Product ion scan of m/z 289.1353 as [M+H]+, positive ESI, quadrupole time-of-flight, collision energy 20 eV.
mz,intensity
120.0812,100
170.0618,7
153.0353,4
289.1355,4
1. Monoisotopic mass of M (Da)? 288.1274
2. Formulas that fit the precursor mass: C8H19ClF2N6O (+1.1 ppm), C10H23Cl2FN4 (-1.2 ppm), C16H17FN2O2 (+2.1 ppm), C8H21FN4O4S (+4.4 ppm); 26 CHNOPSFCl formulas within 10 ppm
3. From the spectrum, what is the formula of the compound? C16H17FN2O2
4. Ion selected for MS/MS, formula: C16H18FN2O2+
5. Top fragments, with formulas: 170.0618 C8H9FNO2+, 153.0353 C8H6FO2+, 120.0812 C8H10N+
6. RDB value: 9
7. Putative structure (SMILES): COc1ccc(F)cc1C(=O)NCC(C)c1ccncc1
